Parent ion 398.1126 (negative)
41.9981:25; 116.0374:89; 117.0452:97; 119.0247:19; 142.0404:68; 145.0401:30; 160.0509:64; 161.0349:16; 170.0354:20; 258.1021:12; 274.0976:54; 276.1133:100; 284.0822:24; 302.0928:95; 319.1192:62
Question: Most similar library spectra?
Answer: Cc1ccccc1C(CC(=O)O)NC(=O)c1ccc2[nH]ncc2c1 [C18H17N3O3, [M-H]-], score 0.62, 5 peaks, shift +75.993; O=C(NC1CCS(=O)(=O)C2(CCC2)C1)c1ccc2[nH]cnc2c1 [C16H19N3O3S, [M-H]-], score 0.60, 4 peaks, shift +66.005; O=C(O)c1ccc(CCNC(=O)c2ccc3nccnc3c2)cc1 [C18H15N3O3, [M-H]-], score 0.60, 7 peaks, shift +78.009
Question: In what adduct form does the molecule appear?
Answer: [M+Cl]-
Question: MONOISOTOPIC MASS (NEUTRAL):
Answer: 363.1444
Question: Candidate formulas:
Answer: C15H21ClF3N5 (-1.5 ppm), C14H22FN3O7 (-2.7 ppm), C18H17N7O2 (-3.2 ppm), C20H20F3NO2 (-3.9 ppm), C12H21F4N3O5 (+4.0 ppm); 41 CHNOPSFCl formulas within 5 ppm
Question: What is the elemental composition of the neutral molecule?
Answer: C18H17N7O2
Question: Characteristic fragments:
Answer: 41.9981 = cyanate
Question: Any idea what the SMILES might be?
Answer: NC(=O)C1Cc2ccccc2CN1C(=O)c1cccc(-n2nnnc2N)c1
Question: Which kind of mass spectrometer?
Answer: Orbitrap ID-X
Question: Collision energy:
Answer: NCE 60
